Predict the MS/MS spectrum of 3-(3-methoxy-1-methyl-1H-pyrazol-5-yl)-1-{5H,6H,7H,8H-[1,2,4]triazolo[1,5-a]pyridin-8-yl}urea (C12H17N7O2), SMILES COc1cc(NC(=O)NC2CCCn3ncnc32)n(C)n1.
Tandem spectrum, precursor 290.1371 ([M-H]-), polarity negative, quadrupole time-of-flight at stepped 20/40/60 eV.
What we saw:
68.0267:5 96.0211:36 111.0441:85 126.0675:100 163.0631:4 290.1375:9
